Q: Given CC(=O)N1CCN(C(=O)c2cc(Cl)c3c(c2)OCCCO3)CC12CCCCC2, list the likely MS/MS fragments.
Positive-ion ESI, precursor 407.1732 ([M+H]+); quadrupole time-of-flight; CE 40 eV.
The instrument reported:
intense (30-100%): 211.0163
moderate (5-30%): 179.1547
faint (0-5%): 254.0584; 182.9847; 86.0601
CCS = 197.4
